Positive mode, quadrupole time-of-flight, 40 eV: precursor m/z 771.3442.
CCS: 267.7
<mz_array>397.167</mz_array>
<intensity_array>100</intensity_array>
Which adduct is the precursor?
[2M+Na]+
Exact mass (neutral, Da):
374.1776
Best-fit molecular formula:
C19H26N4O2S
What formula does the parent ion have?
C38H52N8NaO4S2+
